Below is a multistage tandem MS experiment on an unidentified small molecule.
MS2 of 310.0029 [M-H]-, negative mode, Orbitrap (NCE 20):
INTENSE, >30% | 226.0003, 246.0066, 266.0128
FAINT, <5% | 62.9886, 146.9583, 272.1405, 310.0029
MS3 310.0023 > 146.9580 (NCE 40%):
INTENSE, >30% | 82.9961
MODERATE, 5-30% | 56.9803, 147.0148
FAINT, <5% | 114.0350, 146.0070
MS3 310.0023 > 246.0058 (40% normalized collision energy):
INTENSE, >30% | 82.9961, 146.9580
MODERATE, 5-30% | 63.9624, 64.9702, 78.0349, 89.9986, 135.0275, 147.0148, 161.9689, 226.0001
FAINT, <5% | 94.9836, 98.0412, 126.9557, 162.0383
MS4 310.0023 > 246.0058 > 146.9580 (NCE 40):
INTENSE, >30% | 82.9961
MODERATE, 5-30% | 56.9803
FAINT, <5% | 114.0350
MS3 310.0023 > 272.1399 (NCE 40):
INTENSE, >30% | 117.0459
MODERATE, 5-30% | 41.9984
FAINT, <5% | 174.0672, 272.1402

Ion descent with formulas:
C10H10F2NO4S2- -(C6H7F2NO2)-> C4H3O2S2-
C10H10F2NO4S2- -(CHFO2)-> C9H9FNO2S2- -(C5H6FN)-> C4H3O2S2-
- Composition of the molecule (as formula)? C10H11F2NO4S2
- Top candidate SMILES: O=C(O)C1CN(S(=O)(=O)c2ccsc2)CCC1(F)F
